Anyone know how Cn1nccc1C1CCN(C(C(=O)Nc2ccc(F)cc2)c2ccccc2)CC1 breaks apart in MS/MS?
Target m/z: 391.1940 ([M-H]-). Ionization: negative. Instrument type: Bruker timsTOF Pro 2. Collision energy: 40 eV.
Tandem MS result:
FAINT (up to 5%):
102.033 [C7H4N-]
MODERATE (5 to 30%):
144.083 / 226.068 [C14H9FNO-] / 391.196 [C23H24FN4O-]
INTENSE (over 30%):
110.041 [C6H5FN-] / 118.066 [C8H8N-] / 135.093
Ion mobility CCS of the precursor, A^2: 204.9
